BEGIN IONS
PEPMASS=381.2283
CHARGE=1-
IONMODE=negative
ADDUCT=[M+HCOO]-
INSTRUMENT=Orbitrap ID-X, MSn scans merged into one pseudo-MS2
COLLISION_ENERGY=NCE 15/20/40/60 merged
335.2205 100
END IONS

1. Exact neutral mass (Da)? 336.2301
2. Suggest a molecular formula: C20H32O4
3. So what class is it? Diterpenoids
4. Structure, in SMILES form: C=C1CCC2C(C)(C(=O)O)CCCC2(C)C1CCC(C)CC(=O)O
5. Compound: Dihydroagathic acid
6. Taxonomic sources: Pinus sylvestris, Pinus merkusii, Pinus nigra, Juniperus formosana, among others
